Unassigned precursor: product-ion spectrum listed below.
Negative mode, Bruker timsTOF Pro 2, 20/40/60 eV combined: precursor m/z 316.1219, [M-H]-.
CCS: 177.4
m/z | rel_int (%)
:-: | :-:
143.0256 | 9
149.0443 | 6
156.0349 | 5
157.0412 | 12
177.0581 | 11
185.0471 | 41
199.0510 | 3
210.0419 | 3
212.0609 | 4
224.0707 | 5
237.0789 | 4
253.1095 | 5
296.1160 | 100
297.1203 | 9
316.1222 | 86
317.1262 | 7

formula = C15H16FN5O2
smiles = O=C1CCCCC(C(=O)Nc2ccc(-c3nc[nH]n3)cc2F)N1
